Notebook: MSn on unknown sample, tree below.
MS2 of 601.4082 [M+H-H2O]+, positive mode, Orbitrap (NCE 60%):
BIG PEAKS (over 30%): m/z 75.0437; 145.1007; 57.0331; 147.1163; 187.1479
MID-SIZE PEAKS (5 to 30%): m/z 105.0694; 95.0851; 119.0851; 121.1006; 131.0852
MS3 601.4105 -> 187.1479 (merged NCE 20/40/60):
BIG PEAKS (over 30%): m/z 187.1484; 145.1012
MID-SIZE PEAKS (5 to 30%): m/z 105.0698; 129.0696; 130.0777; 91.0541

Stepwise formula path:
C36H57O7+ -(C22H38O7)-> C14H19+
{"formula": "C36H58O8", "class": "Lipids and lipid-like molecules > Prenol lipids", "np_class": "Terpenoids; Triterpenoids", "smiles": "CC1OC(OC2CCC3(C)C(CCC4(C)C3C=CC35OCC6(CCC(C)(C)CC63)C(O)CC45C)C2(C)CO)C(O)C(O)C1O", "main_genus": "Bupleurum"}
